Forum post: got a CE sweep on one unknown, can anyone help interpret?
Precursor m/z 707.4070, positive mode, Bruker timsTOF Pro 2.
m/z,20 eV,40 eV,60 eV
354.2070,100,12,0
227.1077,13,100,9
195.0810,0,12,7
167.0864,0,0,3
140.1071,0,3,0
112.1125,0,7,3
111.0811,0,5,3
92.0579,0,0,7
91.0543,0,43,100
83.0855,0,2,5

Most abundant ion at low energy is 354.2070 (C22H28NO3+); at high energy it is 91.0543 (C7H7+).
{"adduct": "[2M+H]+", "fragments": "354.2070 C22H28NO3+; 227.1077 C15H15O2+; 195.0810 C14H11O+; 91.0543 C7H7+", "formula": "C22H27NO3", "smiles": "COc1cc(CNC(=O)C2CCCCC2)ccc1OCc1ccccc1"}
